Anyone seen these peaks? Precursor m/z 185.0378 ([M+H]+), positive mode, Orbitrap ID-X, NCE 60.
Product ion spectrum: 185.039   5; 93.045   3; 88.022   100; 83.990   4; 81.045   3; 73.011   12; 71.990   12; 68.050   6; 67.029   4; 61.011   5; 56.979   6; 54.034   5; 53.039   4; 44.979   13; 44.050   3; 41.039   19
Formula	C7H8N2O2S
Smiles	O=C(O)c1csc(NC2CC2)n1
